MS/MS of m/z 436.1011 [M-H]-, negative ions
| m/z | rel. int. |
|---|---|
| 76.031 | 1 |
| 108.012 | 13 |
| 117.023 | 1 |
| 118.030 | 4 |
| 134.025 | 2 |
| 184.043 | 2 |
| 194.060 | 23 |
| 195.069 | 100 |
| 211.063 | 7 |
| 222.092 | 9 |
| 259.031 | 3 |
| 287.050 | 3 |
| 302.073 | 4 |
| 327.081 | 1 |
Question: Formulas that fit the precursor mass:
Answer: C18H23Cl2F2N3O3 (-0.2 ppm), C13H22F3N3O8S (+0.9 ppm), C19H23N3O5S2 (+1.1 ppm), C11H19F4N7O5S (-4.7 ppm); 244 CHNOPSFCl formulas within 10 ppm
Question: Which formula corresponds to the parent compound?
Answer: C19H23N3O5S2
Question: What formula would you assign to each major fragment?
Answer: 287.050 C14H11N2O3S-, 118.030 C7H4NO-, 108.012 C2H6NO2S-
Question: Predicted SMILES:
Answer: CN(C)S(=O)(=O)c1cccc(C(=O)Nc2ccc(S(=O)(=O)N3CCCC3)cc2)c1
Question: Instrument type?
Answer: Bruker timsTOF Pro 2
Question: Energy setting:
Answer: 60 eV
Question: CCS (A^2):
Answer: 209.2
